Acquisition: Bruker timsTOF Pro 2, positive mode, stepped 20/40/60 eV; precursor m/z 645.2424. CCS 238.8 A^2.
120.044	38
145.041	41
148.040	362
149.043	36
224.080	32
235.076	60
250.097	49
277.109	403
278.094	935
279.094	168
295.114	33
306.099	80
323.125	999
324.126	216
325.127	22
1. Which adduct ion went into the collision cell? [2M+H]+
2. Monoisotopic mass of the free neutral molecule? 322.1178
3. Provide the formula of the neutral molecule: C16H14N6O2
4. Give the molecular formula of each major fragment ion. 323.125 C16H15N6O2+; 306.099 C16H12N5O2+; 148.040 C8H6NO2+; 145.041 C8H5N2O+; 120.044 C7H6NO+
5. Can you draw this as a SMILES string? Cc1ccc(NC(=O)c2cccc(C(N)=O)c2)cc1-n1cnnn1
